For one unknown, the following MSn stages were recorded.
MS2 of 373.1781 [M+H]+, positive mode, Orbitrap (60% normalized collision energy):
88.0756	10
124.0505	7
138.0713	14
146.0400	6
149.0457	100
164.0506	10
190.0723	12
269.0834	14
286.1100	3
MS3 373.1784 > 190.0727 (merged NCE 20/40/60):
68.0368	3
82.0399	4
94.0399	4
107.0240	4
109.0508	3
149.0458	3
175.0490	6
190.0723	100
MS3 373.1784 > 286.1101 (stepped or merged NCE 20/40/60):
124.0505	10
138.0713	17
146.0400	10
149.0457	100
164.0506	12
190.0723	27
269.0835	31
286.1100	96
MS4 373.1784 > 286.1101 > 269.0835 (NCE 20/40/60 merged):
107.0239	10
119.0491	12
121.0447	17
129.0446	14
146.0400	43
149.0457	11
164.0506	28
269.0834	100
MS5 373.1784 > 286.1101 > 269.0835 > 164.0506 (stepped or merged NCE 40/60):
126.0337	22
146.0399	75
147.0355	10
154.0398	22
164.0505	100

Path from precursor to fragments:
C18H22FN6O2+ -(C10H14FNO)-> C8H8N5O+
C18H22FN6O2+ -(C4H9NO)-> C14H13FN5O+ -(H3N)-> C14H10FN4O+ -(C5H3N3)-> C9H7FNO+
Which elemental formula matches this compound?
C18H21FN6O2
Structure, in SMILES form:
Cn1ncc2c(=O)[nH]c(NCC(c3ccc(F)cc3)N3CCOCC3)nc21
